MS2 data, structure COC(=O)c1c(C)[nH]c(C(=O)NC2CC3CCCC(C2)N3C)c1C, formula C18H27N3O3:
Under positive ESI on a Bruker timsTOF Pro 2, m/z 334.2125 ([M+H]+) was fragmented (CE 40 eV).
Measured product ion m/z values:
strong (>30%): 138.128 [C9H16N+] 155.155 [C9H19N2+]
medium (5-30%): 79.055 [C6H7+] 96.082 [C6H10N+] 112.113 [C7H14N+] 180.066 [C9H10NO3+] 181.134 [C10H17N2O+] 334.214 [C18H28N3O3+]
weak (<5%): 70.067 [C4H8N+] 81.071 [C6H9+] 97.089 [C6H11N+] 124.113 [C8H14N+]
